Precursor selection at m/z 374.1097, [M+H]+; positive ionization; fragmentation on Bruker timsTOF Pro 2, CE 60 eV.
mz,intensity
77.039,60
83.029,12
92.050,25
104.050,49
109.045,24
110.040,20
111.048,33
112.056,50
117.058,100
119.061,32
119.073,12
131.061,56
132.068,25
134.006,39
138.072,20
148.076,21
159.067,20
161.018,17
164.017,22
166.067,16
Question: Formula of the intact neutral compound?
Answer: C17H16FN5O2S
Question: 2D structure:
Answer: CC(C(=O)Nc1ccccc1F)S(=O)Cc1nnnn1-c1ccccc1
Question: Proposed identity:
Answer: N-(2-fluorophenyl)-2-[(1-phenyl-1H-1,2,3,4-tetrazol-5-yl)methanesulfinyl]propanamide
